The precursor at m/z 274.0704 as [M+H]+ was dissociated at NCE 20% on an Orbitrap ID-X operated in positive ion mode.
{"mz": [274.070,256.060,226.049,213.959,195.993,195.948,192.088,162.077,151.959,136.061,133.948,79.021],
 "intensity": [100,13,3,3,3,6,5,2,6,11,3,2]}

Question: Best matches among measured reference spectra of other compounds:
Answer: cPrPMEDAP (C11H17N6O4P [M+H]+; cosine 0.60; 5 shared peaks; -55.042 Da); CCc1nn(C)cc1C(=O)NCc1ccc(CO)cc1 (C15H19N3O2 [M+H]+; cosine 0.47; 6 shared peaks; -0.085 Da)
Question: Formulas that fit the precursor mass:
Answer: C8H12N5O4P (+1.6 ppm), C10H7F4N5 (-2.3 ppm), C9H11F4NO4 (+2.6 ppm), C6H13ClFN5O4 (-3.2 ppm); 11 CHNOPSFCl formulas within 5 ppm
Question: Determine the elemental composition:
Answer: C8H12N5O4P
Question: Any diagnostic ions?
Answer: 136.061 = protonated adenine
Question: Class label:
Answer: Imidazopyrimidines / Purines and purine derivatives
Question: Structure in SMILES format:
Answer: Nc1ncnc2c1ncn2CCOCP(=O)(O)O
Question: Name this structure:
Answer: Adefovir
